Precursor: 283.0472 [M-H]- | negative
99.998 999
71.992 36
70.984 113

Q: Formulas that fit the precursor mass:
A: C11H10F2N4OS (+0.5 ppm), C11H13N2O5P (-6.1 ppm), C7H13ClN4O6 (+7.4 ppm); 45 CHNOPSFCl formulas within 10 ppm
Q: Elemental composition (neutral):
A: C11H10F2N4OS
Q: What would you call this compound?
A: 1-[2-(3,5-difluorophenyl)ethyl]-3-(1,2,3-thiadiazol-5-yl)urea
Q: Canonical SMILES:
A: O=C(NCCc1cc(F)cc(F)c1)Nc1cnns1
Q: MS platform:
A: Bruker timsTOF Pro 2
Q: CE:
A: 20 eV
Q: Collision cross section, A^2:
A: 161.8
